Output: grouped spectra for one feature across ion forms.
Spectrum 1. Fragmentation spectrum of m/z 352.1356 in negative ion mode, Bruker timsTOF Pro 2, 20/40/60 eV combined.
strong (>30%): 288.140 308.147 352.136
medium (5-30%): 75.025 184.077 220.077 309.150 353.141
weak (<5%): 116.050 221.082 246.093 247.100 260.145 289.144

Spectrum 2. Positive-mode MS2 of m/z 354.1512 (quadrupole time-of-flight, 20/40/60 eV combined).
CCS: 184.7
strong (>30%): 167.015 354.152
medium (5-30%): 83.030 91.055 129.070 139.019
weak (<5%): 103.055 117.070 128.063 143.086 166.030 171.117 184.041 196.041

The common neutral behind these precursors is 353.1429 from 352.1356 as [M-H]-; 353.1439 from 354.1512 as [M+H]+.
Q: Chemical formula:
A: C21H20FNO3
Q: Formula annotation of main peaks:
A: from the [M+H]+ precursor, 184.041 C8H7FNO3+; 167.015 C8H4FO3+; 139.019 C7H4FO2+; 129.070 C10H9+
Q: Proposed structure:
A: O=C(O)c1ccc(C(=O)N2CC(c3ccccc3)C3CCCC32)c(F)c1
